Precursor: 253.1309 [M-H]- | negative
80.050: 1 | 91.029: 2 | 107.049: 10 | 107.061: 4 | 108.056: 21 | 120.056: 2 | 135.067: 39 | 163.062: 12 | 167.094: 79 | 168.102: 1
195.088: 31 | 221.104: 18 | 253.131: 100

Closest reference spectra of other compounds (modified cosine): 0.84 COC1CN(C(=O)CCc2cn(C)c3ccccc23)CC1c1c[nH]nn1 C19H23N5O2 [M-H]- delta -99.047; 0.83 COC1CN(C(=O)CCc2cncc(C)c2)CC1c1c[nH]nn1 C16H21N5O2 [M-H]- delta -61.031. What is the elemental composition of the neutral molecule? C11H18N4O3. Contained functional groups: amide, alcohol, methoxy, pyrrolidine. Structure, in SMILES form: COC1CN(C(=O)C(C)(C)O)CC1c1c[nH]nn1. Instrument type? Bruker timsTOF Pro 2. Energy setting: 20/40/60 eV combined. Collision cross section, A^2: 158.5.
